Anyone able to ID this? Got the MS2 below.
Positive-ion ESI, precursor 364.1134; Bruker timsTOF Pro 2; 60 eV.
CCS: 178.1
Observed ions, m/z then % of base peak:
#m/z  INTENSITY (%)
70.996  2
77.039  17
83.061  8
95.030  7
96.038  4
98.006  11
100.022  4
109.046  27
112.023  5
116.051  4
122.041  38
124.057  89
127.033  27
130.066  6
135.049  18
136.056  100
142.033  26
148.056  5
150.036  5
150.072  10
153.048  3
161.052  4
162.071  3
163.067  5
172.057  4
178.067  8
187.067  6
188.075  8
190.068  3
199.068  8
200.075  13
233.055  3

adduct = [M+H]+
formula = C17H18FN3O3S
rdbe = 10
groups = amide; lactam; methoxy; benzene ring; thiazole; aryl fluoride
smiles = COCc1nc(CNC(=O)C2CC(=O)N(c3ccccc3F)C2)cs1
